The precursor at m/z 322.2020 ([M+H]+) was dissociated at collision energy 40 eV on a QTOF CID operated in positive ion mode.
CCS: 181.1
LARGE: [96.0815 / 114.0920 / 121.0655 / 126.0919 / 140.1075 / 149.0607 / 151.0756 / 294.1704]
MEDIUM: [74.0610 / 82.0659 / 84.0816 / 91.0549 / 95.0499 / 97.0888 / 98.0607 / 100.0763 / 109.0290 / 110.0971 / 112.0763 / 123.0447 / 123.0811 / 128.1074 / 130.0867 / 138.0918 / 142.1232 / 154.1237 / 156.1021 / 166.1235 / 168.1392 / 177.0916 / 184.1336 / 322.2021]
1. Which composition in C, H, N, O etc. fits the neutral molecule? C18H27NO4
2. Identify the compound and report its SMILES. C12(CCC1)CN(CC(O)COc1ccc(OCC)cc1)CCO2
